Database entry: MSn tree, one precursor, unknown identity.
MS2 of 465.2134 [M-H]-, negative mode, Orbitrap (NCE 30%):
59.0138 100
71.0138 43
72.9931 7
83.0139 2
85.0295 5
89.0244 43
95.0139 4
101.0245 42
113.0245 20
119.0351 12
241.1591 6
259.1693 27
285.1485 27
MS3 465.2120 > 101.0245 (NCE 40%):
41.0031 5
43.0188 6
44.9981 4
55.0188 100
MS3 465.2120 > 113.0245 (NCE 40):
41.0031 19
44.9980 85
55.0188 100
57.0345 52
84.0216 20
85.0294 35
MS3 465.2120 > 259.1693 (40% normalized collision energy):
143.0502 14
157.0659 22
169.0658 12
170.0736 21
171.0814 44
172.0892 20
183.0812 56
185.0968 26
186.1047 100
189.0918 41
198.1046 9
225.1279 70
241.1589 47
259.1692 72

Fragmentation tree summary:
C24H33O9- -(C20H28O6)-> C4H5O3-
C24H33O9- -(C19H28O6)-> C5H5O3-
C24H33O9- -(C7H10O7)-> C17H23O2-
{"formula": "C24H34O9", "class": "Carbohydrates and carbohydrate conjugates", "smiles": "CC(C)=CCc1cc(OC2OC(CO)C(O)C(O)C2O)cc(CC=C(C)C)c1C(O)C(=O)O"}
